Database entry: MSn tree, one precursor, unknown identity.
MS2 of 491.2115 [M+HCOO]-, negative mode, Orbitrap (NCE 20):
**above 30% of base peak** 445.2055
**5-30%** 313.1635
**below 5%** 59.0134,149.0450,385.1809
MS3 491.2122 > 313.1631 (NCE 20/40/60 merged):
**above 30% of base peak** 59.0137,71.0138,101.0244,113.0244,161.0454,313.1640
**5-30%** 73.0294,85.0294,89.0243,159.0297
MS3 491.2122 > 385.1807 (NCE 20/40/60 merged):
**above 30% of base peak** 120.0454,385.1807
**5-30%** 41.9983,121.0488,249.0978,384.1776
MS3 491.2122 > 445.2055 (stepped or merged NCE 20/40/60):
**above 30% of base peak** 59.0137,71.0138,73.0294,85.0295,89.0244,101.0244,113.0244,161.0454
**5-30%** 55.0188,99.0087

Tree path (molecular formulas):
C22H35O12- -(CH2O2)-> C21H33O10-
FORMULA	C21H34O10
SMILES	CC1(C)C2CC=C(COC3OC(COC4OCC(O)(CO)C4O)C(O)C(O)C3O)C1C2
